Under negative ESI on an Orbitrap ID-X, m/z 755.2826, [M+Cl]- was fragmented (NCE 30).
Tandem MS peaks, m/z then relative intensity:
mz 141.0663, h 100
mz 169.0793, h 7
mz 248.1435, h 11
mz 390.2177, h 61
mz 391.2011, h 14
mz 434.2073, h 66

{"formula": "C37H48N6O5S2", "smiles": "CC(C)c1nc(CN(C)C(=O)NC(C(=O)NC(Cc2ccccc2)CC(O)C(Cc2ccccc2)NC(=O)OCc2cncs2)C(C)C)cs1", "name": "ritonavir"}
